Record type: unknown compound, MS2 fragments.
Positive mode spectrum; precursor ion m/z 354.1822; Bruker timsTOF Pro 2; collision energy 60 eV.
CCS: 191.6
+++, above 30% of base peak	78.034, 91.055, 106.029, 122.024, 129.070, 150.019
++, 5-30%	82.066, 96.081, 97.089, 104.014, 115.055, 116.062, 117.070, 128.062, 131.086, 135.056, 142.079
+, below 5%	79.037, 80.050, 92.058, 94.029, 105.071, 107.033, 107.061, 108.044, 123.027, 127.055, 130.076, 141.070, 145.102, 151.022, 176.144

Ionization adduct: [M+H]+
Formula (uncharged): C20H23N3O3
Which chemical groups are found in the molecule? carboxylic acid, amide, tertiary amine, benzene ring, pyridine, piperidine
Can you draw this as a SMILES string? CN1CCCC(CNC(=O)c2ccc(C(=O)O)nc2)C1c1ccccc1
Proposed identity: rac-5-({[(2R,3S)-1-methyl-2-phenylpiperidin-3-yl]methyl}carbamoyl)pyridine-2-carboxylic acid
